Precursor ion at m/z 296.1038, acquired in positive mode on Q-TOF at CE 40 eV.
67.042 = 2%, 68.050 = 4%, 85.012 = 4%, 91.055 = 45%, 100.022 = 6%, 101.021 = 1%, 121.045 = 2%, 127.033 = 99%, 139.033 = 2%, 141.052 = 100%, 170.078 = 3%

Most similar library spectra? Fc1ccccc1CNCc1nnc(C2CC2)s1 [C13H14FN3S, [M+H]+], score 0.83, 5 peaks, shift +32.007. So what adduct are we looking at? [M+H]+. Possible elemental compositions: C14H15F2N3S (+3.6 ppm), C13H17ClF3NO (+4.9 ppm), C14H10FN7 (-5.6 ppm), C8H18ClN7OS (-5.7 ppm), C11H14ClN7O (+5.7 ppm); 35 CHNOPSFCl formulas within 10 ppm. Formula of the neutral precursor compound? C14H15F2N3S. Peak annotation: 141.052 C8H7F2+, 127.033 C5H7N2S+, 91.055 C7H7+. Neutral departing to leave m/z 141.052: C6H9N3S. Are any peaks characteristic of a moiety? 91.055 = benzyl/tropylium. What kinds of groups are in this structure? secondary amine, benzene ring. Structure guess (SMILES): FC(F)C(NCc1nnc(C2CC2)s1)c1ccccc1.
